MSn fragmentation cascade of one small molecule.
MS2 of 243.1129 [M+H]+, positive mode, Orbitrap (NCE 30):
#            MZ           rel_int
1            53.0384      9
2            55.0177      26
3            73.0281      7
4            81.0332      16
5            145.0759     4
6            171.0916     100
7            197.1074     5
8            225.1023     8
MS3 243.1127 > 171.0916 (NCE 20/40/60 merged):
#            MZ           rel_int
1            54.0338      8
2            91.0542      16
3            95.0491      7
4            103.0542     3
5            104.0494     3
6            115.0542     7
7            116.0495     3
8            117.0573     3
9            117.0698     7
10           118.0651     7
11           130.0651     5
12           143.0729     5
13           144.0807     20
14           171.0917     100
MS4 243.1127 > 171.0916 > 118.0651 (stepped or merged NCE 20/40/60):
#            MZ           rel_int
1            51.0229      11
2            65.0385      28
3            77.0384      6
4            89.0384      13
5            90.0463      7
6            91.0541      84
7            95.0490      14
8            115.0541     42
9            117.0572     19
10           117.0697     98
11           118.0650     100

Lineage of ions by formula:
C14H15N2O2+ -(C3H4O2)-> C11H11N2+ -(C3H3N)-> C8H8N+
1. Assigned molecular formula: C14H14N2O2
2. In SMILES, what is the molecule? O=C(O)C1CCC1n1cc(-c2ccccc2)cn1
3. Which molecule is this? 2-(4-phenyl-1H-pyrazol-1-yl)cyclobutane-1-carboxylic acid
